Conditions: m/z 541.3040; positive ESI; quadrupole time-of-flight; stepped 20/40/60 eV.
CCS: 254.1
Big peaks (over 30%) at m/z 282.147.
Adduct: [2M+Na]+
Formula: C16H21NO2
Fragments: 282.147 C16H21NNaO2+
